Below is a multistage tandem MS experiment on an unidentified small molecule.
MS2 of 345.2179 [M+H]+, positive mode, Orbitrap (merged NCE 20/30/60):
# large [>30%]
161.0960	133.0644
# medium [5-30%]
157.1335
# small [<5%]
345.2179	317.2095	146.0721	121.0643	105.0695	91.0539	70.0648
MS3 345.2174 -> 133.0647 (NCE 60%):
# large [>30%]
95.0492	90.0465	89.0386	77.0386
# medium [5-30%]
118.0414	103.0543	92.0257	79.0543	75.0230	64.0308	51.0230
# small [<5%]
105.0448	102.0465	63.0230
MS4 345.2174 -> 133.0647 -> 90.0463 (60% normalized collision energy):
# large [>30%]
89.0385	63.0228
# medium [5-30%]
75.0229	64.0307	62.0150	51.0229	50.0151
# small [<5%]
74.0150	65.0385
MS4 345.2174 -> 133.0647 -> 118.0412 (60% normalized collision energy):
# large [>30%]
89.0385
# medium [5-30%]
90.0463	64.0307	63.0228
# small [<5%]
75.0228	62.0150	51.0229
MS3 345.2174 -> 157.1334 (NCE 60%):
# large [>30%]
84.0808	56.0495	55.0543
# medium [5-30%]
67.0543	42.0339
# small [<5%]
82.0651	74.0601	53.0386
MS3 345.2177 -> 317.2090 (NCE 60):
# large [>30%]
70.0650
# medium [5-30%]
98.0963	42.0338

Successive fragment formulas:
C20H29N2O3+ -(C11H20N2O2)-> C9H9O+ -(C2H3O)-> C7H6+
C20H29N2O3+ -(C11H20N2O2)-> C9H9O+ -(CH3)-> C8H6O+
C20H29N2O3+ -(C12H12O2)-> C8H17N2O+
C20H29N2O3+ -(N2)-> C20H29O3+
MolecularFormula: C20H28N2O3
Proposed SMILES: COc1ccc(C2(C(=O)N3CCC(N(C)C(C)=O)CC3)CCC2)cc1
